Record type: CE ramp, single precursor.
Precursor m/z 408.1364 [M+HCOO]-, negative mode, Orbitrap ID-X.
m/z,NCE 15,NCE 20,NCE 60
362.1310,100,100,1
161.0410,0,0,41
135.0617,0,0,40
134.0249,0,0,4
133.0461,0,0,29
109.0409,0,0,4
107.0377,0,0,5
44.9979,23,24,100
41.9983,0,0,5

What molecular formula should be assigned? C21H18FN3O2. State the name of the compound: 2-(4-fluorophenyl)-N-{4-[(4-methylpyrimidin-2-yl)oxy]phenyl}cyclopropane-1-carboxamide. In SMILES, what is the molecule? Cc1ccnc(Oc2ccc(NC(=O)C3CC3c3ccc(F)cc3)cc2)n1.
